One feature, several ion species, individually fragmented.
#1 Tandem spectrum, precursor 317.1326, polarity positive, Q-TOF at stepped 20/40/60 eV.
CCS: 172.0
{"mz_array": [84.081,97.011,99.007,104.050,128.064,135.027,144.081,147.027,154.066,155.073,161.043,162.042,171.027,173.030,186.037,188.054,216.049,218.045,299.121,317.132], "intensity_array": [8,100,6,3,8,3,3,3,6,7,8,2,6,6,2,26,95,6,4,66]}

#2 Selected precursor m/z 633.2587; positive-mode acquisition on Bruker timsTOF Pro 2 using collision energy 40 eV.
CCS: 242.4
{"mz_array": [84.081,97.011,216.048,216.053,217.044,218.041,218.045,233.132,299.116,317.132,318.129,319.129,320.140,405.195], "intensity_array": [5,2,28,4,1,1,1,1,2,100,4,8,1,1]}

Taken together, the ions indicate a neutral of 316.1253 from 317.1326 as [M+H]+, 316.1257 from 633.2587 as [2M+H]+.
Q: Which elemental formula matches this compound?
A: C17H20N2O2S
Q: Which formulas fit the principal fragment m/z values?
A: from the [M+H]+ precursor, 216.049 C12H10NOS+, 188.054 C11H10NS+, 155.073 C11H9N+, 97.011 C5H5S+, 84.081 C5H10N+
Q: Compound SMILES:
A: O=C(c1cccc(NCc2ccsc2)c1)N1CCCC(O)C1
